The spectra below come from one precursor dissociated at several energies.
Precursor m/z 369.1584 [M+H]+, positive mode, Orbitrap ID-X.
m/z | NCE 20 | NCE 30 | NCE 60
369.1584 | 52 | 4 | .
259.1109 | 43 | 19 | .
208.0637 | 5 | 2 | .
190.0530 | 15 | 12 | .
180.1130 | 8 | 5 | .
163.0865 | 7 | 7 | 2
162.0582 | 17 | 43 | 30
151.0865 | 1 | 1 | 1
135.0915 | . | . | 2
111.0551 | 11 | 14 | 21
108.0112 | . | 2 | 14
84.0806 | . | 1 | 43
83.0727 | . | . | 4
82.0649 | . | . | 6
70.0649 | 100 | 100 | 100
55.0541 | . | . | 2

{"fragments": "259.1109 C11H19N2O3S+; 190.0530 C7H12NO3S+; 162.0582 C6H12NO2S+; 111.0551 C5H7N2O+; 108.0112 C2H6NO2S+; 84.0806 C5H10N+; 70.0649 C4H8N+", "formula": "C16H24N4O4S", "smiles": "Cc1ccc(OC2CCN(C(=O)C3CCN(S(C)(=O)=O)CC3)C2)nn1"}
